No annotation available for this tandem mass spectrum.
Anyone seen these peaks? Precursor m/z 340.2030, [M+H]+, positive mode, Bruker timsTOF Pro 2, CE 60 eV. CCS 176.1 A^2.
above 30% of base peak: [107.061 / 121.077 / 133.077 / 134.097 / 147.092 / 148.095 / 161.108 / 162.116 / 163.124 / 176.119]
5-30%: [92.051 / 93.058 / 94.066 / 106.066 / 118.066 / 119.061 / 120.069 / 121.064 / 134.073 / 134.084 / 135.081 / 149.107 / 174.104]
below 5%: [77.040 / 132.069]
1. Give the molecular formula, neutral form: C20H25N3O2
2. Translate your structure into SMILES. COc1ccc2c(c1)OCCC2NCc1ccc(N2CCCC2)nc1
